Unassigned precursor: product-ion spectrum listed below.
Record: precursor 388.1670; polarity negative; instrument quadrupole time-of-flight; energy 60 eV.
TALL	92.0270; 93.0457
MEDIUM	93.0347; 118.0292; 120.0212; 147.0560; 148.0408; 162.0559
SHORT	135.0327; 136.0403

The [M-H]- assignment implies a neutral mass of 388.1670 + 1.0073 = 389.1743 Da.
Considering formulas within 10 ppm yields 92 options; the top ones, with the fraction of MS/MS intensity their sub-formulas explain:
C23H23N3O3 +0.9 ppm, 100%
C16H23N9OS -0.9 ppm, 100%
C17H29Cl2N5O -1.6 ppm, 100%
C13H21F2N9O3 +1.9 ppm, 100%
C20H24FN3O4 -2.1 ppm, 100%
Tied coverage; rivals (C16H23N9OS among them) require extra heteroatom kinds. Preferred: C23H23N3O3, +0.9 ppm, RDBE 14.
Going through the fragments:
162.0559 C9H8NO2-, loss of C14H14N2O
148.0408 C8H6NO2-, loss of C15H16N2O
147.0560 C8H7N2O-, loss of C15H15NO2
93.0457 C5H5N2-, loss of C18H17NO3
93.0347 C6H5O-, loss of C17H17N3O2
Each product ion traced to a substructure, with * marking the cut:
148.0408 *CNC(=O)c1ccc(O*)cc1
147.0560 *CCC(=O)Nc1cccnc1
93.0457 *Nc1cccnc1
93.0347 *Oc1ccc(*)cc1
The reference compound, CC(Oc1ccc(C(=O)NCCC(=O)Nc2cccnc2)cc1)c1ccccc1, has the formula C23H23N3O3.
